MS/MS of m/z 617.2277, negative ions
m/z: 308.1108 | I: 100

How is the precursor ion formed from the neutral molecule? [2M-H]-. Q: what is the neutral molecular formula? C16H17F2NO3. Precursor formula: C32H33F4N2O6-. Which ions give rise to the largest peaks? 308.1108 C16H16F2NO3-. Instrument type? Bruker timsTOF Pro 2. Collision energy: 20 eV. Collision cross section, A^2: 240.1.
